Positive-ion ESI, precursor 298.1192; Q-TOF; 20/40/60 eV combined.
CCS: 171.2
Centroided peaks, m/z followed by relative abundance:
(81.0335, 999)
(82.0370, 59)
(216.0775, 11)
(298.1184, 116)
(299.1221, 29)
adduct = [M+H]+
formula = C16H15N3O3
smiles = Cc1noc2nc(C3CC3)cc(C(=O)NCc3ccco3)c12
